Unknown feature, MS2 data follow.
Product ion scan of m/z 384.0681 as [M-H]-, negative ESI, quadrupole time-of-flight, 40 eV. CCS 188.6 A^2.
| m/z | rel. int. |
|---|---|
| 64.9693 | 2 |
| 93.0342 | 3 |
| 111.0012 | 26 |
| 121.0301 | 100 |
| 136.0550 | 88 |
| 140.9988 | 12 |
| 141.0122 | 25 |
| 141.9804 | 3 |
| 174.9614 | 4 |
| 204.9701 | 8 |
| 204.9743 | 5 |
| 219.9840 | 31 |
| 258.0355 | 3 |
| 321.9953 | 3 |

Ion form [M-H]-; neutral M computed as 384.0681 + 1.0073 = 385.0754.
Filtering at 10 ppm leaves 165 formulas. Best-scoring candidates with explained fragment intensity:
C17H20ClNO5S +0.8 ppm, 100%
C16H18ClFN3O3P -1.2 ppm, 100%
C16H20NO6PS +1.3 ppm, 100%
C14H22F2NO3PS2 +1.8 ppm, 100%
Although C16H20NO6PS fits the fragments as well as C17H20ClNO5S does, the formula is C17H20ClNO5S (+0.8 ppm, RDBE 8).
Major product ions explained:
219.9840 C7H7ClNO3S-, loss of C10H12O2
204.9743 C7H6ClO3S-, loss of C10H13NO2
174.9614 C6H4ClO2S-, loss of C11H15NO3
141.0122 C7H6ClO-, loss of C10H13NO4S
121.0301 C7H5O2-, loss of C10H14ClNO3S
111.0012 C6H4Cl-, loss of C11H15NO5S
Fragment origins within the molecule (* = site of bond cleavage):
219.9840 *NS(=O)(=O)c1cc(Cl)ccc1OC
204.9743 *S(=O)(=O)c1cc(Cl)ccc1OC
174.9614 *c1ccc(Cl)cc1S(*)(=O)=O
141.0122 *c1cc(Cl)ccc1OC
Conclusion: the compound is COc1ccc(CCNS(=O)(=O)c2cc(Cl)ccc2OC)cc1OC, formula C17H20ClNO5S.
